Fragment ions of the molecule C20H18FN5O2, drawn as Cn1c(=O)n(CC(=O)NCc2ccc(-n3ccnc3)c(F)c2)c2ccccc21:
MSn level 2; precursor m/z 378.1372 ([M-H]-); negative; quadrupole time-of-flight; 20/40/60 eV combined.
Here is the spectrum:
peak 147.057 100.0 "C8H7N2O-" | peak 378.137 65.9 "C20H17FN5O2-" | peak 132.034 36.8 | peak 216.058 22.2 "C11H7FN3O-" | peak 161.071 15.9 "C9H9N2O-" | peak 161.051 6.6 "C9H6FN2-" | peak 131.061 6.0 "C8H7N2-" | peak 141.045 3.3 "C9H5N2-"
CCS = 192.5
